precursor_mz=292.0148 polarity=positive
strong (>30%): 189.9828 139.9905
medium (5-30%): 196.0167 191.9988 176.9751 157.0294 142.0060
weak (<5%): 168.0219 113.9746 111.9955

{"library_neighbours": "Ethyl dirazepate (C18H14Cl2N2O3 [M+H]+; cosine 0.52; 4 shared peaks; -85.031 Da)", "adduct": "[M+H]+", "formula": "C11H11Cl2NO4", "fragments": "196.0167 C9H7ClNO2+, 191.9988 C7H8Cl2NO+, 189.9828 C7H6Cl2NO+, 142.0060 C6H5ClNO+, 139.9905 C6H3ClNO+", "groups": "carboxylic acid, amide, methoxy, benzene ring, aryl chloride", "smiles": "OC(=O)C(C)C(=O)Nc1cc(Cl)c(OC)c(Cl)c1", "name": "2-[(3,5-dichloro-4-methoxyphenyl)carbamoyl]-2-methylacetic acid", "instrument": "Bruker timsTOF Pro 2", "collision_energy": "40 eV"}
